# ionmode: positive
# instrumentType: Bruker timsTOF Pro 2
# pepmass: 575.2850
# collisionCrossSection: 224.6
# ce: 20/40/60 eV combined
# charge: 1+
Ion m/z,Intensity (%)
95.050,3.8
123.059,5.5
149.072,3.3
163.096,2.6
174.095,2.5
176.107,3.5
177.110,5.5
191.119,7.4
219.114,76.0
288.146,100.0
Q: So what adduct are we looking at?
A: [2M+H]+
Q: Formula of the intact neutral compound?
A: C14H17N5O2
Q: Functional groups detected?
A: amide; primary amine; pyrrolidine; furan
Q: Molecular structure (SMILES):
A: NC12CCC1CN(C(=O)c1ccc(Cn3ccnn3)o1)C2
Q: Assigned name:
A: rac-(1R,5S)-3-{5-[(1H-1,2,3-triazol-1-yl)methyl]furan-2-carbonyl}-3-azabicyclo[3.2.0]heptan-1-amine
